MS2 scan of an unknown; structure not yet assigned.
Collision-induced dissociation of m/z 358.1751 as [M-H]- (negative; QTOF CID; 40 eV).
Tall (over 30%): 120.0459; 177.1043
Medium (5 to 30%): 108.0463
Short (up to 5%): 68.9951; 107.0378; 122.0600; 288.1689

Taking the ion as [M-H]-, the neutral mass is 358.1751 + 1.0073 = 359.1824 Da.
10 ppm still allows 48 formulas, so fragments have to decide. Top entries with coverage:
C17H24F3N3O2 +0.9 ppm, 100%
C10H24F3N9S -1.0 ppm, 99%
C12H25ClF3N7 +3.3 ppm, 100%
C16H30N3O2PS +7.6 ppm, 100%
The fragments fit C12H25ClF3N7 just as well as C17H24F3N3O2, but the true formula is C17H24F3N3O2 (+0.9 ppm, RDBE 6).
Observed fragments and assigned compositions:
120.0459 C7H6NO-, loss of C10H17F3N2O
68.9951 CF3-, loss of C16H23N3O2
Fragments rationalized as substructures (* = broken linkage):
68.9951 *C(F)(F)F
Assigned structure CCC(C)C(NC(=O)N1CCN(c2cccc(O)c2)CC1)C(F)(F)F; molecular formula C17H24F3N3O2.
